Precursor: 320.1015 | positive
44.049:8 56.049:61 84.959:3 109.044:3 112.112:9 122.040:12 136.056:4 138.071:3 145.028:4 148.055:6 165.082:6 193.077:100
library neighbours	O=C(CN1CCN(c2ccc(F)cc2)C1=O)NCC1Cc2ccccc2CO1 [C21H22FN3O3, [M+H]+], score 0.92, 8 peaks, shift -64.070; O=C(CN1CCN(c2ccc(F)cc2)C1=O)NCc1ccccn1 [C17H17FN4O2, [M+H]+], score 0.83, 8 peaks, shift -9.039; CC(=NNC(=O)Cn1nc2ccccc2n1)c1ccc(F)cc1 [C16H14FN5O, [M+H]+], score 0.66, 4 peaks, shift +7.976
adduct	[M+H]+
formula	C13H13F4N3O2
smiles	O=C(CN1CCN(c2ccc(F)cc2)C1=O)NCC(F)(F)F
instrument	Orbitrap ID-X
collision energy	NCE 60%
